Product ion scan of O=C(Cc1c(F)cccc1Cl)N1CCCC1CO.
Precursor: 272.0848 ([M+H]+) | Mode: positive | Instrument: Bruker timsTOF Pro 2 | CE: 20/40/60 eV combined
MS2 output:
# weak (below 5%)
108.037 [C7H5F+] 116.991
# medium (5-30%)
84.081 [C5H10N+] 107.030 [C7H4F+] 254.075 [C13H14ClFNO+]
# strong (above 30% of base peak)
102.092 [C5H12NO+] 143.007 [C7H5ClF+] 272.085 [C13H16ClFNO2+]
Ion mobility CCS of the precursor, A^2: 155.1
